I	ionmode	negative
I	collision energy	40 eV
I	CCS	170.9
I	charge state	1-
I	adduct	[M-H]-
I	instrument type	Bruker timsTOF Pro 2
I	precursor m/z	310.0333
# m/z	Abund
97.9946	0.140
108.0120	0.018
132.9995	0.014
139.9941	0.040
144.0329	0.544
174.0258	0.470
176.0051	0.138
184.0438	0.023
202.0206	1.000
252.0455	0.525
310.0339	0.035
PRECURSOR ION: C12H12N3O3S2-
FORMULA: C12H13N3O3S2
RDBE: 8
GROUPS: amide; sulfonamide; benzene ring; thiazole
SMILES: CN(C)S(=O)(=O)c1ccc(C(=O)Nc2nccs2)cc1
